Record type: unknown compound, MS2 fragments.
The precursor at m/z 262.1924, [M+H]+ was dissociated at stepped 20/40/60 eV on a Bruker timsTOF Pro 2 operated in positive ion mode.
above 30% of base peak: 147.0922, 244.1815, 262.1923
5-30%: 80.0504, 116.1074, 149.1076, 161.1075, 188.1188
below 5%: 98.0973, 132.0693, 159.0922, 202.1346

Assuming [M+H]+, what neutral mass results? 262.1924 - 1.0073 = 261.1851 Da.
Searched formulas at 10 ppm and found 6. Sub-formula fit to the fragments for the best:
C12H24FN3O2 -0.5 ppm, 5%
C13H28NO2P -2.5 ppm, 5%
C15H23N3O +3.9 ppm, 91%
C8H20FN9 +9.8 ppm, 64%
Since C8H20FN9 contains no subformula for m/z 244.1815, and C15H23N3O yields C15H22N3+, the latter is preferred.
Best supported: C15H23N3O, mass error +3.9 ppm, RDBE 6.
Fragment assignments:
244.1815 C15H22N3+, loss of water (H2O)
188.1188 C11H14N3+, loss of C4H10O
147.0922 C9H11N2+, loss of C6H13NO
116.1074 C6H14NO+, loss of C9H10N2
80.0504 C5H6N+, loss of C10H18N2O
Structure: CC(C)C(O)CN1CCc2nc(C3CC3)ncc2C1 (C15H23N3O).
